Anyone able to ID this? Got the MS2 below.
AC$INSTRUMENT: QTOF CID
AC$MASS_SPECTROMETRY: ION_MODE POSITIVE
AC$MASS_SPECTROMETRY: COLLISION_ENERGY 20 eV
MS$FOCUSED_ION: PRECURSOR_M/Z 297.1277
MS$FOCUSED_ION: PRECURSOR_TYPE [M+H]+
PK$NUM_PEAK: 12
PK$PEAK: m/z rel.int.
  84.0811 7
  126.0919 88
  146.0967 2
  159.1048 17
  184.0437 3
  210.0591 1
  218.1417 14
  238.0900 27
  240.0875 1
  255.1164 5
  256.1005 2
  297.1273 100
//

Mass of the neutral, [M+H]+ basis: 297.1277 - 1.0073 = 296.1204 Da
Entry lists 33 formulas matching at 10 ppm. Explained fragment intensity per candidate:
C12H14F2N6O +2.4 ppm, 91%
C14H20N2O3S +3.2 ppm, 99%
C9H21ClN6OS +6.1 ppm, 80%
C8H21N6O2PS +6.7 ppm, 99%
C11H18F2N2O5 +6.9 ppm, 77%
Tied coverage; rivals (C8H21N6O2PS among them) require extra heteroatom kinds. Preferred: C14H20N2O3S, +3.2 ppm, RDBE 6.
Candidate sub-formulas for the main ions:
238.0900 C12H16NO2S+, loss of C2H5NO
218.1417 C13H18N2O+, loss of CH3O2S
159.1048 C11H13N+, loss of C3H8NO3S
126.0919 C7H12NO+, loss of C7H9NO2S
84.0811 C5H10N+, loss of C9H11NO3S; tetrahydropyridinium (piperidine type)
Observed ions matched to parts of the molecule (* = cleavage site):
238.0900 *C1CCCN(c2ccccc2S(C)(=O)=O)C1
218.1417 *c1ccccc1N1CCCC(NC(C)=O)C1
159.1048 *c1ccccc1N1CCCC(*)C1
126.0919 *CCCC(C*)NC(C)=O
Conclusion: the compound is S(C)(=O)(=O)c1ccccc1N1CCCC(NC(C)=O)C1, formula C14H20N2O3S.
